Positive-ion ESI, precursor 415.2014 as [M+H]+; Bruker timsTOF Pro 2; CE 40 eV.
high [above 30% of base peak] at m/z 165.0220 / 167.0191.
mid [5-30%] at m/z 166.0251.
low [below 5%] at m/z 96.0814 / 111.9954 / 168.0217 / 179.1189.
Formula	C21H27ClN6O
Smiles	CC(C)N(C)c1cnn(C2CCCN(Cc3cnc4ccc(Cl)cn34)C2)c(=O)c1
